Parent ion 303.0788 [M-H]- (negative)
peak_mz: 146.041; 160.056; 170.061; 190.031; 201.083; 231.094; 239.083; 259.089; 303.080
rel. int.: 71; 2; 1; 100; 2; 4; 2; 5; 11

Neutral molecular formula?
C15H13FN2O4
Identify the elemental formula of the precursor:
C15H12FN2O4-
Main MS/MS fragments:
259.089 C14H12FN2O2-, 231.094 C13H12FN2O-, 146.041 C9H5FN-
What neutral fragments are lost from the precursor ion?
CO2 (carbon dioxide) to 259.089
What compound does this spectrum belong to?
4-(6-fluoroquinoline-8-carbonyl)morpholine-3-carboxylic acid
What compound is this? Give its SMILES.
O=C(O)C1COCCN1C(=O)c1cc(F)cc2cccnc12
Instrument:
Bruker timsTOF Pro 2
CE:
20 eV
Collision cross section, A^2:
169.8
